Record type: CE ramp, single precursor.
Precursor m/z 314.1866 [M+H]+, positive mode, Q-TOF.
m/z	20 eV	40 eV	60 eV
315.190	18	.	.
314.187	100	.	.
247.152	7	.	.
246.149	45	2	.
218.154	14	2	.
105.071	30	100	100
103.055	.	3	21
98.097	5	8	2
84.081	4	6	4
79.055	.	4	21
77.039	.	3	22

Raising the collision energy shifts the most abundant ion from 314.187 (C18H24N3O2+) to 105.071 (C8H9+).
1. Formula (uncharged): C18H23N3O2
2. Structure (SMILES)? O=C(COCCc1ccccc1)N1CCCC(n2ccnc2)C1
